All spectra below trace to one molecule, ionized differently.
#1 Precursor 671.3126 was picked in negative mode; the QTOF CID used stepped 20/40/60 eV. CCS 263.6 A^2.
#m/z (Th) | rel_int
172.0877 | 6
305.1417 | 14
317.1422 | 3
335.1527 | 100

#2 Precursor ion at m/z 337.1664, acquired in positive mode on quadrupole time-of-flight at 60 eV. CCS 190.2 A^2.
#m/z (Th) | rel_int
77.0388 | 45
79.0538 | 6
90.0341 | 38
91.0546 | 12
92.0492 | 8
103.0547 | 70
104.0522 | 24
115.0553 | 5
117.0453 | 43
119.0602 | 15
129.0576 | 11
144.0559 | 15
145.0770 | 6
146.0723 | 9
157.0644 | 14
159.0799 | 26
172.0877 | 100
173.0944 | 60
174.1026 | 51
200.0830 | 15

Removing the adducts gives 336.1599 from 671.3126 as [2M-H]-, 336.1591 from 337.1664 as [M+H]+.
{"formula": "C19H20N4O2", "fragments": "from the [M+H]+ precursor, 174.1026 C10H12N3+, 172.0877 C10H10N3+, 103.0547 C8H7+, 90.0341 C6H4N+, 77.0388 C6H5+", "smiles": "CCc1nc(-c2ccc(C(=O)NC(CO)c3ccccc3)cc2)n[nH]1"}
